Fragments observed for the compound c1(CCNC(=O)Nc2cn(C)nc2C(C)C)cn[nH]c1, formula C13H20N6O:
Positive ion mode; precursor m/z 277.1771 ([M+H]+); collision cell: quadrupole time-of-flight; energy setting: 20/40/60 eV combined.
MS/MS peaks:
(81.0447 3%)
(95.0608 47%)
(96.0563 3%)
(98.0714 5%)
(109.0762 3%)
(112.0874 19%)
(123.0920 3%)
(124.0511 56%)
(140.1187 11%)
(166.0983 100%)
(235.1310 5%)
(277.1778 55%)
